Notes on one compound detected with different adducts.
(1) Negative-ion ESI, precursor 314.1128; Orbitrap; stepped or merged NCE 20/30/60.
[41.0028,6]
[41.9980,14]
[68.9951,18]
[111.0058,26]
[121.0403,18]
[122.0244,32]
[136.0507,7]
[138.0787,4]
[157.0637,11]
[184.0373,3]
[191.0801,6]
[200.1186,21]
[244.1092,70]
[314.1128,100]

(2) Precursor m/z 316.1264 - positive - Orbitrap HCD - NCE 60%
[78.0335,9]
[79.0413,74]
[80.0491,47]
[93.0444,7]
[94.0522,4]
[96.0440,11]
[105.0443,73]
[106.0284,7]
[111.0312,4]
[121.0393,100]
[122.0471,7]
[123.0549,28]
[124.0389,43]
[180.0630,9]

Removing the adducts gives 315.1201 from 314.1128 as [M-H]-, 315.1191 from 316.1264 as [M+H]+.
FORMULA	C14H16F3N3O2
FRAGMENTS	from the [M+H]+ precursor, 123.0549 C6H7N2O+, 121.0393 C6H5N2O+, 105.0443 C6H5N2+, 80.0491 C5H6N+, 79.0413 C5H5N+
SMILES	CC(C)CC1=NN(C(=O)c2ccncc2)C(O)(C(F)(F)F)C1
